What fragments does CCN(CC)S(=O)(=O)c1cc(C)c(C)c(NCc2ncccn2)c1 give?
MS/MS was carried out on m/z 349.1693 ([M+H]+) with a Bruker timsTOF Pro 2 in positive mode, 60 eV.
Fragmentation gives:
m/z 94.053 = 24 C5H6N2+ / 106.066 = 23 / 118.058 = 22 / 120.081 = 36 C8H10N+ / 134.097 = 18 C9H12N+ / 143.072 = 21 / 169.076 = 32 / 170.082 = 56 / 185.107 = 20 / 195.091 = 19 / 196.088 = 100 C12H10N3+ / 197.095 = 59
Ion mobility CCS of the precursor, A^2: 184.3
